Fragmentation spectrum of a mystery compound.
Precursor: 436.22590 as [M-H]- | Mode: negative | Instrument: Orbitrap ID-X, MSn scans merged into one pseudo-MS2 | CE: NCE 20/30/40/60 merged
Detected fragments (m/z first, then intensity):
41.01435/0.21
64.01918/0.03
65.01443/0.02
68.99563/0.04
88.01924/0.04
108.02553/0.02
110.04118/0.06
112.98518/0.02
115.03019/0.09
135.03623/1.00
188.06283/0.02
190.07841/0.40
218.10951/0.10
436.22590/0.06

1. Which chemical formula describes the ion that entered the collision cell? C23H27FN7O-
2. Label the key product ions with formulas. 115.03019 C7H3N2-; 88.01924 C6H2N-; 64.01918 C4H2N-; 41.01435 CHN2-
3. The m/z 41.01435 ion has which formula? CHN2-
4. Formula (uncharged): C23H28FN7O
5. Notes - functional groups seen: tertiary amine; urea; benzene ring; piperazine; aryl fluoride
6. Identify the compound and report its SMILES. N1(Cc2nnnn2-c2ccc(F)cc2)CCN(C(=O)Nc2ccc(C(C)(C)C)cc2)CC1
